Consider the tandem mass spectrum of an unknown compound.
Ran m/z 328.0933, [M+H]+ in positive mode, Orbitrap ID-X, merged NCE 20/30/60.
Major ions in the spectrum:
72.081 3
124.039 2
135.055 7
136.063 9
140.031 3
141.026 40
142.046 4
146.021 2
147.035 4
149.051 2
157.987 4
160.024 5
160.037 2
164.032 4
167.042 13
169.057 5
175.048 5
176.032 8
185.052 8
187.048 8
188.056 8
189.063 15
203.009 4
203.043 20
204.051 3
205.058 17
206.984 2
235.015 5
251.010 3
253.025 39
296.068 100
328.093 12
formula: C11H16F3N3O3S
smiles: C(F)(F)(F)c1ccc(S(=O)(=O)NCC)c(NCCOC)n1
